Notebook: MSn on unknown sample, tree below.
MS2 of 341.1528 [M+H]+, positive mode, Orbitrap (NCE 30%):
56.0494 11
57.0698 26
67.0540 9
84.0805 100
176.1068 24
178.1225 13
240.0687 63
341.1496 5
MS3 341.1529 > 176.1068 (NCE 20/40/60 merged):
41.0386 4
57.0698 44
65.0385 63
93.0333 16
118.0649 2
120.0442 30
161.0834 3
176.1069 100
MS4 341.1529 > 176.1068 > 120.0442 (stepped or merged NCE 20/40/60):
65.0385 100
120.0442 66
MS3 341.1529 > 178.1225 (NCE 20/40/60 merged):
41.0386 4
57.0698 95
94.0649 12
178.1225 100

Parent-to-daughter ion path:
C16H25N2O4S+ -(C5H11NO3S)-> C11H14NO+ -(C4H8)-> C7H6NO+
C16H25N2O4S+ -(C5H9NO3S)-> C11H16NO+
formula: C16H24N2O4S
smiles: CC(C)(C)C(=O)Nc1ccc(S(=O)(=O)NCC2CCCO2)cc1
